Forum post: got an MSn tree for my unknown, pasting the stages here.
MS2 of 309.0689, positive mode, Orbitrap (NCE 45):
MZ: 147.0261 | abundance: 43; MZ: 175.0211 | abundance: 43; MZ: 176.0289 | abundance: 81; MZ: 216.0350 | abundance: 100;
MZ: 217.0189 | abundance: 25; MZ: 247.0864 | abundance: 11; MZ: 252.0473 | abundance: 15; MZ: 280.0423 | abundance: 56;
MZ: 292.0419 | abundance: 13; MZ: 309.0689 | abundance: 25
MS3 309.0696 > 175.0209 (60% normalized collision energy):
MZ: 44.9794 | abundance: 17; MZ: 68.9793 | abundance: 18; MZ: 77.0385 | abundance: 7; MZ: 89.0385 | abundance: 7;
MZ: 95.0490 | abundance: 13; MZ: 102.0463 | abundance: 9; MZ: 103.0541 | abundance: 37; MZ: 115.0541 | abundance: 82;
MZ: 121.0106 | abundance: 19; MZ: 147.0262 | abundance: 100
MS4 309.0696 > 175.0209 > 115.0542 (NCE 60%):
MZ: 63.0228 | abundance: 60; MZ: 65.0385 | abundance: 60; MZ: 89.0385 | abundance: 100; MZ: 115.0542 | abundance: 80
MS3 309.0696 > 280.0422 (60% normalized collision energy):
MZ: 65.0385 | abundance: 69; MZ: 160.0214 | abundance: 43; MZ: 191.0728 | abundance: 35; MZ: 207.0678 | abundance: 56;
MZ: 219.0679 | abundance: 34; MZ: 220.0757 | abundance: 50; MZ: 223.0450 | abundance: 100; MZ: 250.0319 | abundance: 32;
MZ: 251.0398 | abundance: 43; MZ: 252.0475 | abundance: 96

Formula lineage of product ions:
C17H13N2O2S+ -(C7H6N2O)-> C10H7OS+ -(COS)-> C9H7+
C17H13N2O2S+ -(CH3N)-> C16H10NO2S+
Adduct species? [M+H-H2O]+
Composition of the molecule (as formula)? C17H14N2O3S
Write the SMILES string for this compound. OC(CNc1nc2ccccc2o1)c1ccc(-c2ccco2)s1
